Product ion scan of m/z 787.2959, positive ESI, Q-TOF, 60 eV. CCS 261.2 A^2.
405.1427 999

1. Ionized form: [2M+Na]+
2. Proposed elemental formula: C21H22N2O5
